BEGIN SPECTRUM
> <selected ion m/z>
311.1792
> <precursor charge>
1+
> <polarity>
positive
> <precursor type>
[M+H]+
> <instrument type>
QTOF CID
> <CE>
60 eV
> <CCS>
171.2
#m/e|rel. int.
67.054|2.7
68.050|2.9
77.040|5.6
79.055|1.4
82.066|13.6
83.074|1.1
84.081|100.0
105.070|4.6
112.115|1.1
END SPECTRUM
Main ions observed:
84.081 C5H10N+; 82.066 C5H8N+; 77.040 C6H5+
What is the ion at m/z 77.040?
C6H5+
Neutral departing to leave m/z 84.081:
C11H17NO2S
Formula:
C16H26N2O2S
Rings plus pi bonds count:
5
Name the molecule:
2-ethyl-N-(piperidin-4-yl)-N-propylbenzene-1-sulfonamide
Annotated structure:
C(CC)N(C1CCNCC1)S(=O)(=O)c1ccccc1CC
